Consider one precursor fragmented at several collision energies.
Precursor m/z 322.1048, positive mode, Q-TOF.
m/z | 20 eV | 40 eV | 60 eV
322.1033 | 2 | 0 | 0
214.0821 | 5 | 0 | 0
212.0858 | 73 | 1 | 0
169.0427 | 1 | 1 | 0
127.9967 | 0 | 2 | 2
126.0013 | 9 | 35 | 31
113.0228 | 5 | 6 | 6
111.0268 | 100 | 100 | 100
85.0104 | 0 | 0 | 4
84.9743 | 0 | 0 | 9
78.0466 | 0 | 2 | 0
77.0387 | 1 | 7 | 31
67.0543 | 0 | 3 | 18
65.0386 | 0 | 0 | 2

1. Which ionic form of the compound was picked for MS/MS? [M+H]+
2. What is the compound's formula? C15H19N3OS2
3. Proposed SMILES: Cc1nscc1C(=O)N1CCN(C(C)c2ccsc2)CC1
